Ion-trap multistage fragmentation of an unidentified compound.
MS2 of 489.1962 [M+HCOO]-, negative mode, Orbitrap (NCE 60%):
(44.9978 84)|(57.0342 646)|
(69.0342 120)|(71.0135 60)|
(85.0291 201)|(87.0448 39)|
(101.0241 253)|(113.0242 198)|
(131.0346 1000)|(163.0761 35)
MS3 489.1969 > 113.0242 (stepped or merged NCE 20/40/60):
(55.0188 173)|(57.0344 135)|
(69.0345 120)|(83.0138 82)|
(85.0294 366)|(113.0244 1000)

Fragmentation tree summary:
C22H33O12- -(C17H28O9)-> C5H5O3-
{"formula": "C21H32O10", "smiles": "C=C(C(=O)OC1CC2(C)C(O)CCC(O)(CO)C2C(O)C1C(=C)C(=O)OC)C(O)CO"}
